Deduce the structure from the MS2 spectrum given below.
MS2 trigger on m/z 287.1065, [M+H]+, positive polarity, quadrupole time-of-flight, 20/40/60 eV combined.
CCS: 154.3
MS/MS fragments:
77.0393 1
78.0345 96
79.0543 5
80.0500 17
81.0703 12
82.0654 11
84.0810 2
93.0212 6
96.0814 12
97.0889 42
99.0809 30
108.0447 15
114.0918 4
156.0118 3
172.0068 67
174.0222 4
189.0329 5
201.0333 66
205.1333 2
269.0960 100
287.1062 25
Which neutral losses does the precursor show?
H2O (water) to 269.0960
Empirical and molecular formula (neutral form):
C12H18N2O4S
Structural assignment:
COc1ncccc1S(=O)(=O)N1CCCC1(C)CO
